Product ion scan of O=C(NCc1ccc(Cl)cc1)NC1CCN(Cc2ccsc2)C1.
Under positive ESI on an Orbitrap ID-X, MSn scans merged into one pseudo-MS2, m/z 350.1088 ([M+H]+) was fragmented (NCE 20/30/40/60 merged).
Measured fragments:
High, over 30%	97.011, 183.095
Mid, 5 to 30%	350.108, 44.979, 53.039, 166.068
Low, up to 5%	85.076, 209.074, 125.015
